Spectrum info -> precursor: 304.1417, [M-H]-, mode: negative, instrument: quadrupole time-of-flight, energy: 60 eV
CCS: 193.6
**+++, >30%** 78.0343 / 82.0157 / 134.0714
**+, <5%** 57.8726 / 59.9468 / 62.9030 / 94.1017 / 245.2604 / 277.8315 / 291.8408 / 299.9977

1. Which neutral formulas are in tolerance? C14H19N5O3 (+0.6 ppm), C14H27NO2S2 (+2.1 ppm), C13H24ClN3O3 (-5.4 ppm); 18 CHNOPSFCl formulas within 10 ppm
2. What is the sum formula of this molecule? C14H19N5O3
3. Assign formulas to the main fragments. 134.0714 C7H8N3-; 78.0343 C5H4N-
4. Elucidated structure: CCn1cc(C(=O)NC2COCC2Oc2cn[nH]c2)c(C)n1
